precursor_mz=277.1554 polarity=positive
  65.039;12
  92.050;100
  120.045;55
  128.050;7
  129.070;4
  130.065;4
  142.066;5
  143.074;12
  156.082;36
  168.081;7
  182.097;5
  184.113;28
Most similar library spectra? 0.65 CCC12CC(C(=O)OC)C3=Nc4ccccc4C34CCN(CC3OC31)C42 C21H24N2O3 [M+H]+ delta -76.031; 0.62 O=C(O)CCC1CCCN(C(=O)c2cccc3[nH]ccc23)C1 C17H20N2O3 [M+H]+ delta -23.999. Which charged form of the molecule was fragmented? [M+H]+. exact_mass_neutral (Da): 276.1474. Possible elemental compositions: C15H20N2O3 (+2.6 ppm), C13H17FN6 (-6.3 ppm), C9H21N6O2P (+6.4 ppm); 14 CHNOPSFCl formulas within 10 ppm. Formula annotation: C15H20N2O3. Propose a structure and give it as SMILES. O=C(NCC(=O)O)c1ccccc1NC1CCCCC1. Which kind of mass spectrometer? Bruker timsTOF Pro 2. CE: 60 eV. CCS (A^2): 166.7.
